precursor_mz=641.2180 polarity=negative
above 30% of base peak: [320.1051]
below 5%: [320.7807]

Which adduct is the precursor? [2M-H]-. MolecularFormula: C15H16FN3O4. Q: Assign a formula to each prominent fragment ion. 320.1051 C15H15FN3O4-. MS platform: Bruker timsTOF Pro 2. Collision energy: 20 eV. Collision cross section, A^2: 253.0.
